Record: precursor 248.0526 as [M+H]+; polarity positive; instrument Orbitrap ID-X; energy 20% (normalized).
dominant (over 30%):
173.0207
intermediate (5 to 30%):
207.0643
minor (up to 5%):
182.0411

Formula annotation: C10H8F3NO3
Detected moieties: carboxylic acid, amide, benzene ring, trifluoromethyl
Compound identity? 2-{[2-(trifluoromethyl)phenyl]formamido}acetic acid
Identify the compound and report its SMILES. O=C(O)CNC(=O)c1ccccc1C(F)(F)F
